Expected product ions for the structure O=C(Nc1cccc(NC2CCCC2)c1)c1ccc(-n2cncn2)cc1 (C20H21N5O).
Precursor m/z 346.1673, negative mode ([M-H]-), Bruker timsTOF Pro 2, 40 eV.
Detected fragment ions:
# Strong [30-100%]
201.104 [C12H13N2O-], 144.057 [C8H6N3-]
# Medium [5-30%]
346.168 [C20H20N5O-], 277.098 [C15H11N5O-], 199.088, 133.041 [C7H5N2O-], 68.027 [C2H2N3-]
# Weak [0-5%]
143.049, 117.046 [C7H5N2-]
